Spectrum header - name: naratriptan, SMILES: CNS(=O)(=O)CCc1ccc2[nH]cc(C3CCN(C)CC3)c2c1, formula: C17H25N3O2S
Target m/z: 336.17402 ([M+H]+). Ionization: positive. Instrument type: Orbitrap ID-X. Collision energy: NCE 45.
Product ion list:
+++ over 30%: 98.09617 [C6H12N+]
++ 5 to 30%: 55.05409 [C4H7+]; 70.06489 [C4H8N+]; 96.08052 [C6H10N+]
+ up to 5%: 44.04939 [C2H6N+]; 210.12805 [C15H16N+]; 241.17042 [C16H21N2+]; 336.17474 [C17H26N3O2S+]
